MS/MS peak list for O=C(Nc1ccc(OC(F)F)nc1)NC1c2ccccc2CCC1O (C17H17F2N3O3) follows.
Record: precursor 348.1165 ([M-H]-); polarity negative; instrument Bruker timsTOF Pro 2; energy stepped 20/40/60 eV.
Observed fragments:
m/z	RA	annotation
348.1176	2	C17H16F2N3O3-
188.0719	100	C11H10NO2-
160.0766	11	C10H10NO-
159.0377	54	C6H5F2N2O-
144.0814	2	C10H10N-
143.0496	4	C10H7O-
119.0250	5	C6H3N2O-
108.0333	18	C5H4N2O-
CCS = 193.2
